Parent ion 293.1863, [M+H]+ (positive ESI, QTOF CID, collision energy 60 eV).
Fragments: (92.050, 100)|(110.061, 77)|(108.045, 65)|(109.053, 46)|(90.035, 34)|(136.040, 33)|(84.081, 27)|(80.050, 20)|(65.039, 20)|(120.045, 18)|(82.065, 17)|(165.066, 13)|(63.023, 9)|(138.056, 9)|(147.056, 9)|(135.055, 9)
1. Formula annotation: C16H24N2O3
2. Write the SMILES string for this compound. Cc1cc(C(=O)N2CCC(OC(C)(C)C)CC2)cc(O)n1
